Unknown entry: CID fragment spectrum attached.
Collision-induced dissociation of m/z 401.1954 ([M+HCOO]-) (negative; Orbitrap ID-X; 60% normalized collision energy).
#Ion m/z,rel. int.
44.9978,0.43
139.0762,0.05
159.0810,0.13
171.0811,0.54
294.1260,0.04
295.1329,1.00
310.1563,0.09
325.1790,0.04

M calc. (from [M+HCOO]-): 401.1954 - 44.9982 = 356.1972 Da
A 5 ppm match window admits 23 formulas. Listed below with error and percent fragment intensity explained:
C15H25FN6O3 -0.1 ppm, 100%
C16H29N4O3P -1.5 ppm, 100%
C10H26ClFN10O +2.3 ppm, 94%
C18H24N6O2 +3.2 ppm, 96%
C22H28O4 -4.4 ppm, 100%
Rather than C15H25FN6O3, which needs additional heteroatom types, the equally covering C22H28O4 is selected (-4.4 ppm, RDBE 9).
Observed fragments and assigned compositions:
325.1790 C21H25O3-, loss of C2H4O3
310.1563 C20H22O3-, loss of C3H7O3
295.1329 C19H19O3-, loss of C4H10O3
294.1260 C19H18O3-, loss of C4H11O3
171.0811 C12H11O-, loss of C11H18O5
159.0810 C11H11O-, loss of C12H18O5
139.0762 C8H11O2-, loss of C15H18O4
Here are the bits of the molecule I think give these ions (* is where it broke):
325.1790 *C(=O)C1(O)C(C)CC2C3CCC4=CC(=O)C=CC4(C)C3=CCC21C
171.0811 *C=C1C(*)CCC2=CC(=O)C=CC21C
Annotated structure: vamorolone (C22H28O4), CC1CC2C3CCC4=CC(=O)C=CC4(C)C3=CCC2(C)C1(O)C(=O)CO
